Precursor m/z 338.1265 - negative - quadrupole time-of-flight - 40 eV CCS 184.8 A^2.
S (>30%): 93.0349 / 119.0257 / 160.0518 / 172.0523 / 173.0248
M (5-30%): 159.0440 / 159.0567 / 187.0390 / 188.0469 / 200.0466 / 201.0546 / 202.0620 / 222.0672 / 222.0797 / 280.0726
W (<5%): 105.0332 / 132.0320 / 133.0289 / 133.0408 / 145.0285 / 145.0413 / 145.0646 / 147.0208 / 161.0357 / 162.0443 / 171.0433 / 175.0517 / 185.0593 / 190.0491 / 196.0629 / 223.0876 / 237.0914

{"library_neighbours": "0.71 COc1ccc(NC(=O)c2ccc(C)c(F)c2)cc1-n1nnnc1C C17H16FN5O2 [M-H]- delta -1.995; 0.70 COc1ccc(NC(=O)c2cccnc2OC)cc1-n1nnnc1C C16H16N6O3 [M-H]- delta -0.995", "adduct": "[M-H]-", "candidate_formulas": "C17H17N5O3 (+1.9 ppm), C12H17F4N5O2 (+5.7 ppm), C13H23ClFN3O4 (-6.9 ppm); 49 CHNOPSFCl formulas within 10 ppm", "formula": "C17H17N5O3", "fragments": "172.0523 C9H6N3O-, 160.0518 C8H6N3O-, 93.0349 C6H5O-", "smiles": "COc1ccc(NC(=O)COc2ccccc2)cc1-n1nnnc1C"}
